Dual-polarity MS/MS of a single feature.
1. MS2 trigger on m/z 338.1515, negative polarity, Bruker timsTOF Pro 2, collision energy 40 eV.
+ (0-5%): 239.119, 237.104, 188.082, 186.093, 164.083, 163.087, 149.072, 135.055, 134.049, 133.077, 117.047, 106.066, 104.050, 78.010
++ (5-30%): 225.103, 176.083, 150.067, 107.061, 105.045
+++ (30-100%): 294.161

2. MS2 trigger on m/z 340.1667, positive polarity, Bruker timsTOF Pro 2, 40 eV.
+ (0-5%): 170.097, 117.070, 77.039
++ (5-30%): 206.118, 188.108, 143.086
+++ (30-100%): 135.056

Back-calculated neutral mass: 339.1588 from 338.1515 as [M-H]-; 339.1594 from 340.1667 as [M+H]+.
{"formula": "C19H21N3O3", "fragments": "from the [M+H]+ precursor, 206.118 C12H16NO2+; 188.108 C12H14NO+; 143.086 C11H11+; 135.056 C7H7N2O+; 117.070 C9H9+", "name": "2-(1-{1H,4H,5H,6H-cyclopenta[c]pyrazole-3-carbonyl}piperidin-4-yl)benzoic acid", "smiles": "O=C(O)c1ccccc1C1CCN(C(=O)c2n[nH]c3c2CCC3)CC1"}
